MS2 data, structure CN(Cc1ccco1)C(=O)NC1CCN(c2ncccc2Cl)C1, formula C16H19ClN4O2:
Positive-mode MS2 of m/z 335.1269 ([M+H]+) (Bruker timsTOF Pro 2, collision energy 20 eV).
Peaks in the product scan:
224.0590:999 81.0340:127 335.1272:114 112.0761:86 179.0372:26 181.0532:24
